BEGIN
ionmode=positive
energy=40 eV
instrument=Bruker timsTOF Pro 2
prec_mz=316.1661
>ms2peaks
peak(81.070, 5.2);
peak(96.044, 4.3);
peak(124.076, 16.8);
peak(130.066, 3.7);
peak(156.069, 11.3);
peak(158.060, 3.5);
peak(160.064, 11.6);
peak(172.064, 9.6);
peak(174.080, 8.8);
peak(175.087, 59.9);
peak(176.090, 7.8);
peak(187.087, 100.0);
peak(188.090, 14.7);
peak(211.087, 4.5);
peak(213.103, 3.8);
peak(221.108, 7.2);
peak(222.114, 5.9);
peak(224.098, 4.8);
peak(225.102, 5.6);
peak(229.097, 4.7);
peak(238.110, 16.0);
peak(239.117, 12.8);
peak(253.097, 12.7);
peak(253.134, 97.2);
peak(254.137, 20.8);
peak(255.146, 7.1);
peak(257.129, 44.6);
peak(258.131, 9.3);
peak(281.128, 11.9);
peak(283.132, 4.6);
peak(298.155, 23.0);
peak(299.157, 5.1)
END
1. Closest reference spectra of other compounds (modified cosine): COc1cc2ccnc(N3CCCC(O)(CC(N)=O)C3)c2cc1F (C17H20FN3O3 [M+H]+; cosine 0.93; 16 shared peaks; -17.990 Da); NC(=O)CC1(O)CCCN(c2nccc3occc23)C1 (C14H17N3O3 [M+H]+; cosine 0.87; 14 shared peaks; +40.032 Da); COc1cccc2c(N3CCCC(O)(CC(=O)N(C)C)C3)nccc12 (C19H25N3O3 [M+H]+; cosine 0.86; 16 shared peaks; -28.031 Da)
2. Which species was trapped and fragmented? [M+H]+
3. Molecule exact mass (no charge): 315.1583
4. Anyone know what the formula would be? C17H21N3O3
5. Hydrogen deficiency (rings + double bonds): 9
6. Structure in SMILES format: COc1cccc2c(N3CCCC(O)(CC(N)=O)C3)nccc12
7. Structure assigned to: 2-[3-hydroxy-1-(5-methoxyisoquinolin-1-yl)piperidin-3-yl]acetamide
